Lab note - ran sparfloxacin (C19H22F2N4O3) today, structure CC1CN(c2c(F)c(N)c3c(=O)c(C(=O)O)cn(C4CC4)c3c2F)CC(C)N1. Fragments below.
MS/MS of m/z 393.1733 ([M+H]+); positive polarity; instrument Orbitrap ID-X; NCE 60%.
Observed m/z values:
251.086,64
231.080,30
230.073,100 (C12H9FN3O+)
224.076,16 (C11H10F2N2O+)
216.057,13
211.074,12
84.081,27 (C5H10N+)
58.065,52 (C3H8N+)
